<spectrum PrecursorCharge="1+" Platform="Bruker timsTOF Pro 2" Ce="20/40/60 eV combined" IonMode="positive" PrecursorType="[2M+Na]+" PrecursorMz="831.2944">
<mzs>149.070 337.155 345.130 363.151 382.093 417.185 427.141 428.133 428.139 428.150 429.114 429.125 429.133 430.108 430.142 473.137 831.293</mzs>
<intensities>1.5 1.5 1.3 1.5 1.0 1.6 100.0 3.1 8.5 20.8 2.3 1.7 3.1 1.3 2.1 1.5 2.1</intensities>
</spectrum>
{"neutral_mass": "404.1518", "formula": "C19H24N4O4S", "smiles": "CCN(CC)S(=O)(=O)c1ccc(CNC(=O)c2cccc(NC(N)=O)c2)cc1", "name": "3-(carbamoylamino)-N-{[4-(diethylsulfamoyl)phenyl]methyl}benzamide"}
